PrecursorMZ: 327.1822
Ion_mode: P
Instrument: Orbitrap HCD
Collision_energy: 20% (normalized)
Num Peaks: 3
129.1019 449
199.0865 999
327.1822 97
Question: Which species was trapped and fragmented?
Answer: [M+H]+
Question: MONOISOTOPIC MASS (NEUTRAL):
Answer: 326.1743
Question: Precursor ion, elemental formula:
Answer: C18H23N4O2+
Question: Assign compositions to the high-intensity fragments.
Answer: 199.0865 C12H11N2O+; 129.1019 C6H13N2O+
Question: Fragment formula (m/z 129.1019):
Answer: C6H13N2O+
Question: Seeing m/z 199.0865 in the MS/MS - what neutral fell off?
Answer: C6H12N2O
Question: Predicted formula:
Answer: C18H22N4O2
Question: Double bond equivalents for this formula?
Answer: 10
Question: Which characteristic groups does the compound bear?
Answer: amide; urea; benzene ring; pyridine; piperidine
Question: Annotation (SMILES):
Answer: CCc1cc(NC(=O)N2CCCC(C(N)=O)C2)c2ccccc2n1
